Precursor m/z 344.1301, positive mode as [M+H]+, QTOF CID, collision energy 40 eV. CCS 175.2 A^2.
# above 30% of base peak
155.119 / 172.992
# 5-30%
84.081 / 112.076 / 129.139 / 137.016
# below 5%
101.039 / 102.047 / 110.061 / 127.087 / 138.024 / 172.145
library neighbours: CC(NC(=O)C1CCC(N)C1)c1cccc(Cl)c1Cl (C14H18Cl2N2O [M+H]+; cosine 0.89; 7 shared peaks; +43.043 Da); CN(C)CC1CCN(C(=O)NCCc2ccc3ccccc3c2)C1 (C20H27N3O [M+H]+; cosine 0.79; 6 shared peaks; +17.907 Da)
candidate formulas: C16H19F2NO5 (-0.9 ppm), C12H15F6N5 (-1.0 ppm), C19H18FNO4 (+2.4 ppm), C16H23Cl2N3O (+2.9 ppm), C15H23ClN3O2P (+3.4 ppm); 65 CHNOPSFCl formulas within 10 ppm
formula: C16H23Cl2N3O
fragments: 172.992 C8H7Cl2+; 155.119 C8H15N2O+; 137.016 C8H6Cl+; 129.139 C7H17N2+; 112.076 C6H10NO+; 102.047 C8H6+; 84.081 C5H10N+
rdbe: 6
groups: tertiary amine; urea; benzene ring; pyrrolidine; aryl chloride
smiles: CC(NC(=O)N1CCC(CN(C)C)C1)c1ccc(Cl)cc1Cl
